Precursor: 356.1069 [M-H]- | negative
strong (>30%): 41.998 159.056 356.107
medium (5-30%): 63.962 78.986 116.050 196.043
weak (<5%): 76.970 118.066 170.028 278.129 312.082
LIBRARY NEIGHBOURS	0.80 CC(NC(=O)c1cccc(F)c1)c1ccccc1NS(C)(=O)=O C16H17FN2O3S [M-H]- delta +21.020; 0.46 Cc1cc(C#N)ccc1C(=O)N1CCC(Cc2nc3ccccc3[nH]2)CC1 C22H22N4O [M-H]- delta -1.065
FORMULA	C18H19N3O3S
PRECURSOR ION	C18H18N3O3S-
FRAGMENTS	196.043 C9H10NO2S-; 159.056 C9H7N2O-; 41.998 CNO-
SMILES	CC(NC(=O)c1cccc(CC#N)c1)c1ccccc1NS(C)(=O)=O
INSTRUMENT	Orbitrap ID-X
COLLISION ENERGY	stepped or merged NCE 20/45/60
